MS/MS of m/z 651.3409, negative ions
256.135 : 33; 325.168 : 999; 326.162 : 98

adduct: [2M-H]-
neutral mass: 326.1743
formula: C18H22N4O2
smiles: O=C(O)C1CC(NCc2ccc(C3CC3)cc2)C(n2ccnn2)C1
instrument: Bruker timsTOF Pro 2
collision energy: 20/40/60 eV combined
ccs: 255.9
